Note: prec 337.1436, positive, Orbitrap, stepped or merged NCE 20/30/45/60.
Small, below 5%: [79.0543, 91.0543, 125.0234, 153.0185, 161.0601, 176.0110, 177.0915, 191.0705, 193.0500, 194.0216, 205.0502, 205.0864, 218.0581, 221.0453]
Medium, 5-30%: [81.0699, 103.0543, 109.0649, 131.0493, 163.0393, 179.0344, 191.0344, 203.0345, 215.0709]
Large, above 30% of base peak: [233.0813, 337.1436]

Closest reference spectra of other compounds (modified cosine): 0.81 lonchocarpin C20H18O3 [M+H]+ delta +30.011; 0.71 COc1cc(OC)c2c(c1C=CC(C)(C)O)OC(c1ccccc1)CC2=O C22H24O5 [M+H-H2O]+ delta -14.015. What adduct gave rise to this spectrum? [M+H]+. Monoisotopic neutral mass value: 336.1362. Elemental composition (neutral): C21H20O4. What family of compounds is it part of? Pyranoflavonoids. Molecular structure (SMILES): CC1(C)C2Oc3cc(OC)c4c(c3C21)OC(c1ccccc1)CC4=O.
